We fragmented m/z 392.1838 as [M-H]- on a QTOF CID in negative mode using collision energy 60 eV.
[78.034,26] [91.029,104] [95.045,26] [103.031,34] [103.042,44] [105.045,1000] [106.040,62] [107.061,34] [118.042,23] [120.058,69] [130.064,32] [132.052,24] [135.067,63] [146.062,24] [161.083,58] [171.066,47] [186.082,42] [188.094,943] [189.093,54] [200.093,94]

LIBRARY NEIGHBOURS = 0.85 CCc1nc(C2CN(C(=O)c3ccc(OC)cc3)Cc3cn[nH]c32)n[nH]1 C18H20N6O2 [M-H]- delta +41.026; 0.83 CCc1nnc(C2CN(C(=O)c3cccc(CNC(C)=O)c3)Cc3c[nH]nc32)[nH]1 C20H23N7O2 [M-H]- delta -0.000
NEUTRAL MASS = 393.1913
CANDIDATE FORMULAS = C20H23N7O2 (-0.6 ppm), C16H29ClFN5O3 (-8.2 ppm), C11H26F3N7O5 (-9.3 ppm), C15H23N9O4 (+9.6 ppm); 77 CHNOPSFCl formulas within 10 ppm
FORMULA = C20H23N7O2
FRAGMENTS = 200.093 C10H10N5-, 188.094 C9H10N5-, 161.083 C8H9N4-, 135.067 C6H7N4-, 120.058 C6H6N3-, 106.040 C5H4N3-, 105.045 C6H5N2-, 91.029 C5H3N2-
GROUPS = amide, benzene ring, pyrazole
SMILES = CCc1nnc(C2CN(C(=O)c3ccc(C(=O)N(C)C)cc3)Cc3c[nH]nc32)[nH]1
NAME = 4-[7-(5-ethyl-4H-1,2,4-triazol-3-yl)-2H,4H,5H,6H,7H-pyrazolo[4,3-c]pyridine-5-carbonyl]-N,N-dimethylbenzamide
